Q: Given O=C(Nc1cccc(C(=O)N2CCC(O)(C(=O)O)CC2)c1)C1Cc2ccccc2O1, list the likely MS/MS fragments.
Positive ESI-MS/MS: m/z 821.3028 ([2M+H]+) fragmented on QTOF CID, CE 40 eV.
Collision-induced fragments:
m/z|intensidade|atribuição
266.0824|13|C16H12NO3+
411.1557|100|C22H23N2O6+
